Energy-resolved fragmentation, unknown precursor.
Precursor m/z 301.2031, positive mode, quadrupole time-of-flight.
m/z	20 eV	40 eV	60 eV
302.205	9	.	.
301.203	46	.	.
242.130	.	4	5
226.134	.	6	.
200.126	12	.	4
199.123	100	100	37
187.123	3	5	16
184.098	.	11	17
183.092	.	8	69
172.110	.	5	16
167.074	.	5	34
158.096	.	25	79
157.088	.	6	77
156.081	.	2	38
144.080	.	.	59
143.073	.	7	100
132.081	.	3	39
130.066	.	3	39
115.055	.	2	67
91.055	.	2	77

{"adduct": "[M+H]+", "formula": "C17H24N4O", "smiles": "Cc1ccccc1-n1nc(C)c(CNC(=O)CN(C)C)c1C"}
